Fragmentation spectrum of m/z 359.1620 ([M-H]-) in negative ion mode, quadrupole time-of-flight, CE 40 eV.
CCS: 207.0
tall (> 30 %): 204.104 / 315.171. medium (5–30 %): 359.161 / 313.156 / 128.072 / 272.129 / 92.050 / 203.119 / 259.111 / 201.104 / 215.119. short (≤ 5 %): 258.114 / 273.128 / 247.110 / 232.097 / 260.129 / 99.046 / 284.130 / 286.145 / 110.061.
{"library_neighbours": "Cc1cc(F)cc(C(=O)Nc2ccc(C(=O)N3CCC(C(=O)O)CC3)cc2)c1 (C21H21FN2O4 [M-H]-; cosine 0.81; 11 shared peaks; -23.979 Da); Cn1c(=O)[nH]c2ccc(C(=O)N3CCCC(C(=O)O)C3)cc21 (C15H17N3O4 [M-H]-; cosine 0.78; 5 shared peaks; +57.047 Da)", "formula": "C19H24N2O5", "neutral_losses": "CO2 (carbon dioxide) to 315.171; CH2O2 (formic acid (or H2O + CO)) to 313.156", "smiles": "O=C(O)C1CCN(C(=O)c2ccc(NC(=O)C3CCCOC3)cc2)CC1"}
